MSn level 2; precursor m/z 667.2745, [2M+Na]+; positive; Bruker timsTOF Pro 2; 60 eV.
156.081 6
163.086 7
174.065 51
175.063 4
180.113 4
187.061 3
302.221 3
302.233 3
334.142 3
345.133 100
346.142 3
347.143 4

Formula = C18H18N4O2
Groups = amide; aniline nitrogen; nitrile; benzene ring; pyridine
Smiles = N#Cc1ccccc1N1CCCN(C(=O)c2ccc(O)nc2)CC1
